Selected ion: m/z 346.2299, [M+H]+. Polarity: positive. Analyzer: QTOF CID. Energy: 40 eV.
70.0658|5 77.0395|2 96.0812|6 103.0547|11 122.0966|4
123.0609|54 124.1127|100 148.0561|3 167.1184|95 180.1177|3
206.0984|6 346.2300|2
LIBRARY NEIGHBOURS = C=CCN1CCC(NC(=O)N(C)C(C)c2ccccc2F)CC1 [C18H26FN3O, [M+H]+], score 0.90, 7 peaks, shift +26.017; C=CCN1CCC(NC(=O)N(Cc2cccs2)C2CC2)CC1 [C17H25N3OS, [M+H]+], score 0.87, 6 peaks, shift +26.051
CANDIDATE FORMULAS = C12H30ClF2N7 (+2.0 ppm), C20H28FN3O (+2.8 ppm), C10H26F3N9O (+4.0 ppm), C17H32FN3OS (-6.9 ppm); 17 CHNOPSFCl formulas within 10 ppm
FORMULA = C20H28FN3O
FRAGMENTS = 167.1184 C9H15N2O+, 124.1127 C8H14N+, 123.0609 C8H8F+
SMILES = O=C(NC1CCN2CCCC2C1)N(CCc1cccc(F)c1)C1CC1
